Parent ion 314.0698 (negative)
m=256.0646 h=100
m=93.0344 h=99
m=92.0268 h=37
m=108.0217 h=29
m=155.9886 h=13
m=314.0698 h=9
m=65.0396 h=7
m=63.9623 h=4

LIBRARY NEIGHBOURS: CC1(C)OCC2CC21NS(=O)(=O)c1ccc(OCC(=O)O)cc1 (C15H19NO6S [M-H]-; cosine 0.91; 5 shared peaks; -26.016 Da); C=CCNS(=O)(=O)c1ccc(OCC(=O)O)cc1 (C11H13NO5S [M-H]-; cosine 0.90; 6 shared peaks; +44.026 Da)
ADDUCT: [M-H]-
FORMULA: C13H17NO6S
FRAGMENTS: 256.0646 C11H14NO4S-, 155.9886 C6H4O3S-, 93.0344 C6H5O-, 92.0268 C6H4O-, 65.0396 C5H5-
RDBE: 6
GROUPS: carboxylic acid, sulfonamide, benzene ring
SMILES: CC1(NS(=O)(=O)c2ccc(OCC(=O)O)cc2)CCOC1
INSTRUMENT: Orbitrap ID-X, MSn scans merged into one pseudo-MS2
COLLISION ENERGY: merged NCE 15/20/40/60
